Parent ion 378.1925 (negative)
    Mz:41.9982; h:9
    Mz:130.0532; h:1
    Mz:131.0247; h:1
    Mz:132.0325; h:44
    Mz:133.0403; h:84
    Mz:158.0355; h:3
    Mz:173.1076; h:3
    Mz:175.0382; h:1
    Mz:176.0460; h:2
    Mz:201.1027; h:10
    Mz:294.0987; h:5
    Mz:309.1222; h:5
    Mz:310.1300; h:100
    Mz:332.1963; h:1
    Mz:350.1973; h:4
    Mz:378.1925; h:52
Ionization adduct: [M-H]-
Possible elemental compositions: C18H29ClF3N3 (-1.1 ppm), C21H25N5O2 (-2.8 ppm), C12H27FN9O2P (-3.1 ppm), C14H30N5O5P (+3.5 ppm), C19H24F3N5 (+3.7 ppm); 23 CHNOPSFCl formulas within 5 ppm
Proposed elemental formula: C21H25N5O2
What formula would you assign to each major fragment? 310.1300 C16H16N5O2-, 201.1027 C12H13N2O-, 133.0403 C7H5N2O-
Annotated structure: CN(C)c1cc(CNC(=O)c2ccc3c(c2)[nH]c(=O)n3C2CCCC2)ccn1
Instrument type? Orbitrap ID-X, MSn scans merged into one pseudo-MS2
Which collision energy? stepped or merged NCE 20/40/45/60
